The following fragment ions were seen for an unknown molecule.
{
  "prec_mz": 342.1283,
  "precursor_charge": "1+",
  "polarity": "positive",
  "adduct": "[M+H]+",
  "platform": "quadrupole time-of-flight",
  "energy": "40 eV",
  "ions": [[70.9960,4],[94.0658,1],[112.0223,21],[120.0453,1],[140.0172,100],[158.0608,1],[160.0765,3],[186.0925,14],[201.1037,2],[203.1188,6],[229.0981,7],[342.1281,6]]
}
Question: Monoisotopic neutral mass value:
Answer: 341.1198
Question: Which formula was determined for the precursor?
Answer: C18H20N3O2S+
Question: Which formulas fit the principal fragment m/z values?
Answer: 229.0981 C13H13N2O2+, 203.1188 C12H15N2O+, 186.0925 C12H12NO+, 140.0172 C6H6NOS+, 112.0223 C5H6NS+
Question: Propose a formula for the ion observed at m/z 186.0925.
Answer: C12H12NO+
Question: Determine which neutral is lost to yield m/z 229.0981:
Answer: C5H7NS
Question: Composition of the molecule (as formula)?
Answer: C18H19N3O2S
Question: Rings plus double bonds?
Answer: 11
Question: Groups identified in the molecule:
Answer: amide, benzene ring, piperidine, thiazole
Question: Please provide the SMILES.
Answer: Cc1nc(C)c(C(=O)N2CCC(c3nc4ccccc4o3)CC2)s1
